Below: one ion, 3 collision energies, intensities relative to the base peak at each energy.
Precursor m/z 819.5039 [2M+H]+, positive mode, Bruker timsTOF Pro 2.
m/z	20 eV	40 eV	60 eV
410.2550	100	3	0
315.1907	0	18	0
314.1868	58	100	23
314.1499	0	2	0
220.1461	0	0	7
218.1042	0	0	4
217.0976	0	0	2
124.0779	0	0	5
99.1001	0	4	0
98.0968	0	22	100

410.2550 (C23H32N5O2+) rules the low-energy spectrum, and 98.0968 (C6H12N+) rules the high-energy one.
Question: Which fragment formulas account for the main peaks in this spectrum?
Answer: 410.2550 C23H32N5O2+, 314.1868 C18H24N3O2+, 98.0968 C6H12N+
Question: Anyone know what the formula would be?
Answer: C23H31N5O2
Question: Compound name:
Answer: 2-(3,5-dimethyl-1H-pyrazol-4-yl)-N-[2-(5-methoxy-1H-indol-3-yl)ethyl]azepane-1-carboxamide
Question: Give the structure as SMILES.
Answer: COc1ccc2[nH]cc(CCNC(=O)N3CCCCCC3c3c(C)n[nH]c3C)c2c1
